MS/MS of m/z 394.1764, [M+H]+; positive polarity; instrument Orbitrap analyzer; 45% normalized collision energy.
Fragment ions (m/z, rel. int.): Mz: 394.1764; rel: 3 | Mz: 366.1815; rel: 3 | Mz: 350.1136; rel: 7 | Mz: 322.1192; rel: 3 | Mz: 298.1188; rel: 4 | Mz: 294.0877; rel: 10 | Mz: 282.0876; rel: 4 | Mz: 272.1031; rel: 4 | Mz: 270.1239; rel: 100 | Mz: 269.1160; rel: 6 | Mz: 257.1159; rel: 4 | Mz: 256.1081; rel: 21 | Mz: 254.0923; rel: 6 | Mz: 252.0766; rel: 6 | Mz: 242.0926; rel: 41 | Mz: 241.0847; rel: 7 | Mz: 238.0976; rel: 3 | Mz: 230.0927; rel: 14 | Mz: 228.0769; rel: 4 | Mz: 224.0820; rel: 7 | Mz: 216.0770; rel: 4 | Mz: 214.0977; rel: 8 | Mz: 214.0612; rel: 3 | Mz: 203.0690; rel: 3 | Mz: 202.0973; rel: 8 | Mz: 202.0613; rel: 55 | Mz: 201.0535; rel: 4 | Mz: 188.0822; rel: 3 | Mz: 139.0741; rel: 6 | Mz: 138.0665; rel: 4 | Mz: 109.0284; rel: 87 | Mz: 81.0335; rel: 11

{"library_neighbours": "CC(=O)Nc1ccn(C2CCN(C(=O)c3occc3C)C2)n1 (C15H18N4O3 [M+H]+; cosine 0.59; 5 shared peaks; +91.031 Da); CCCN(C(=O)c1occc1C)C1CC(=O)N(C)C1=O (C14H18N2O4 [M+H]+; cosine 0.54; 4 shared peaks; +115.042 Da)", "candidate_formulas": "C13H25FN7O4P (+0.4 ppm), C22H23N3O4 (+0.7 ppm), C12H21F2N9O4 (+1.7 ppm), C18H27F3NO3P (+2.7 ppm); 47 CHNOPSFCl formulas within 5 ppm", "formula": "C22H23N3O4", "rdbe": "13", "class": "Diazines / Pyrimidines and pyrimidine derivatives", "smiles": "c1(OCC(=C)C)ccc(-c2nc(N)ncc2Oc2ccccc2OCC)c(O)c1"}
